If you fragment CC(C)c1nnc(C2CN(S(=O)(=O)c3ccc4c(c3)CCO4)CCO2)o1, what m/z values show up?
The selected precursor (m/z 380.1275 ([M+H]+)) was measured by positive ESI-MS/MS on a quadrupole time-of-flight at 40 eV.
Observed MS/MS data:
{"ions": {"91.055": [114, "C7H7+"], "113.072": [30, "C5H9N2O+"], "119.050": [999, "C8H7O+"], "135.045": 464, "139.088": [44, "C7H11N2O+"], "147.056": [45, "C8H7N2O+"], "180.114": [28, "C9H14N3O+"], "183.012": [596, "C8H7O3S+"], "185.009": 44}}
